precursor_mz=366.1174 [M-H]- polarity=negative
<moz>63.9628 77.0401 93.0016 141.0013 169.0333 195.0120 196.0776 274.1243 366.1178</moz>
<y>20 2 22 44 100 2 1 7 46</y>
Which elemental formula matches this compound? C21H21NO3S. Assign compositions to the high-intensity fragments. 274.1243 C19H16NO-; 169.0333 C8H9O2S-; 141.0013 C6H5O2S-; 93.0016 C2H5O2S-; 63.9628 O2S-. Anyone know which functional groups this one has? amide; sulfone; benzene ring. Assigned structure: c1cccc2c(C(C)NC(=O)c3ccccc3S(=O)(=O)CC)cccc12. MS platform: Bruker timsTOF Pro 2. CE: 20/40/60 eV combined. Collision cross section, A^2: 187.6.
